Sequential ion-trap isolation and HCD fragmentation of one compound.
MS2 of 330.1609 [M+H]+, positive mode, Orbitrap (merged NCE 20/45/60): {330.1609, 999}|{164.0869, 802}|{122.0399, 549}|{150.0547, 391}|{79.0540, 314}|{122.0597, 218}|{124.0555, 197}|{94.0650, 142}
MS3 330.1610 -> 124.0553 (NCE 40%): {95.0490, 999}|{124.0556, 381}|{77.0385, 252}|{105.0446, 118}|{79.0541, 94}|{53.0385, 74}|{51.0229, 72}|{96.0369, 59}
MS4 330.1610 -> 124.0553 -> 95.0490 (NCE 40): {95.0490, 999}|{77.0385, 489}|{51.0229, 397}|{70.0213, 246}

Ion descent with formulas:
C18H21FN3O2+ -(C11H14N2O2)-> C7H7FN+
formula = C18H20FN3O2
smiles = CCc1cc(C(=O)NC2CCN(c3ccccc3F)C2)cc(=O)[nH]1
